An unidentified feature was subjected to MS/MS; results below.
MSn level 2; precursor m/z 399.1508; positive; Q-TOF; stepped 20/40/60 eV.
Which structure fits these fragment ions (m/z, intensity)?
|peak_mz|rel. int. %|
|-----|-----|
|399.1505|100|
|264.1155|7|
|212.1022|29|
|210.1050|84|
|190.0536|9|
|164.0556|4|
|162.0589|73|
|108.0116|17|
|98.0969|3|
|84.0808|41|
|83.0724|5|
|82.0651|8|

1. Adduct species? [M+H]+
2. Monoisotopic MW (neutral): 398.1431
3. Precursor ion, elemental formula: C19H28ClN2O3S+
4. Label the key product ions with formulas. 210.1050 C12H17ClN+, 162.0589 C6H12NO2S+, 84.0808 C5H10N+
5. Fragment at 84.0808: C5H10N+
6. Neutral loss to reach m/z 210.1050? C7H11NO3S
7. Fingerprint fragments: 84.0808 = tetrahydropyridinium (piperidine type)
8. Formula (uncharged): C19H27ClN2O3S
9. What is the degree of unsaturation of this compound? 7
10. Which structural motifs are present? amide; sulfonamide; benzene ring; piperidine; aryl chloride
11. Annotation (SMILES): CC1(c2cccc(Cl)c2)CCN(C(=O)C2CCN(S(C)(=O)=O)CC2)CC1
